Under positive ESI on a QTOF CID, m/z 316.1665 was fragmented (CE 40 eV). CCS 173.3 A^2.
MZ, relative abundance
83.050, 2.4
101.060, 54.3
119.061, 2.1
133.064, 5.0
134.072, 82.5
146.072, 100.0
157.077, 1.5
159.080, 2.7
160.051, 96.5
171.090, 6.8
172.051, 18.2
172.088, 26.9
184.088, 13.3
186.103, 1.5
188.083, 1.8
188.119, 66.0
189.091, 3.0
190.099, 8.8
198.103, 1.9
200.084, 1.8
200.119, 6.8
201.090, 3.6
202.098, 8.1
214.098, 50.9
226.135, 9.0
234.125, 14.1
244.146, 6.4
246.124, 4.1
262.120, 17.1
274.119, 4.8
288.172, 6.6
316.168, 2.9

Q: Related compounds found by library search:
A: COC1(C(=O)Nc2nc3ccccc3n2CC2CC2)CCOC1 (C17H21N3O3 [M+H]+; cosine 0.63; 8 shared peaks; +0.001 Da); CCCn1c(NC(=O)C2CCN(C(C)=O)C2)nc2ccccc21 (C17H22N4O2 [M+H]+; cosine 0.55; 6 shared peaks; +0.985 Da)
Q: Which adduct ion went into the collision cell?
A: [M+H]+
Q: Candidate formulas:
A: C8H23FN7O3P (+2.6 ppm), C17H21N3O3 (+3.0 ppm), C14H25ClF3NO (+4.9 ppm), C9H25N5O5S (+5.0 ppm), C12H21F4N3O2 (+7.1 ppm); 34 CHNOPSFCl formulas within 10 ppm
Q: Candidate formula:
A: C17H21N3O3
Q: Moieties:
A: amide, benzene ring, imidazole
Q: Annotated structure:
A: CC1OCCOC1C(=O)Nc1nc2ccccc2n1CC1CC1
